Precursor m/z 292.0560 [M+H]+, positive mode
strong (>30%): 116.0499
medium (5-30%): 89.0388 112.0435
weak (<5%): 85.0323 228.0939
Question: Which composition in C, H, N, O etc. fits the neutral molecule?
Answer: C13H10FN3O2S
Question: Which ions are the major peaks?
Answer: 116.0499 C8H6N+, 89.0388 C7H5+
Question: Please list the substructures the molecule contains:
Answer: nitrile; sulfonamide; benzene ring; pyridine; aryl fluoride
Question: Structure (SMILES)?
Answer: N#Cc1ccc(CS(=O)(=O)Nc2ccncc2F)cc1
Question: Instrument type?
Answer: Bruker timsTOF Pro 2
Question: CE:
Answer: 40 eV
Question: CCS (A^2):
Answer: 161.8
